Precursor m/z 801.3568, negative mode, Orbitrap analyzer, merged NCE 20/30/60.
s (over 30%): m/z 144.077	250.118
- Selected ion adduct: [M-H]-
- Which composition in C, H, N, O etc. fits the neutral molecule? C40H50N8O10
- Canonical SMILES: CC(NC(=O)C(N)Cc1ccc(O)cc1)C(=O)NC(Cc1ccccc1)C(=O)NCC(=O)NC(Cc1ccc(O)cc1)C(=O)N1CCCC1C(=O)NC(CO)C(N)=O
- Putative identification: Dermorphin
- Detected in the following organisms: Agalychnis callidryas
